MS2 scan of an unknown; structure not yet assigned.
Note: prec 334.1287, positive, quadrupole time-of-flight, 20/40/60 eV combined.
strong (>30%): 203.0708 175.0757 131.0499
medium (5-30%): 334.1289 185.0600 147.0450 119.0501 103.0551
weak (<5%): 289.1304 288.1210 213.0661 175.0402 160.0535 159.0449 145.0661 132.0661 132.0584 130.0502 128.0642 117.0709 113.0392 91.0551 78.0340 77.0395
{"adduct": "[M+H]+", "neutral_mass": "333.1212", "precursor_ion": "C17H20NO6+", "fragments": "203.0708 C12H11O3+, 185.0600 C12H9O2+, 175.0757 C11H11O2+, 160.0535 C10H8O2+, 147.0450 C9H7O2+, 131.0499 C9H7O+, 119.0501 C8H7O+, 103.0551 C8H7+", "diagnostic_ions": "91.0551 = benzyl/tropylium", "formula": "C17H19NO6", "rdbe": "9", "groups": "carboxylic acid, amide, benzene ring, morpholine", "smiles": "O=C(O)C1CN(C(=O)C2CC2c2ccc3c(c2)OCCO3)CCO1"}
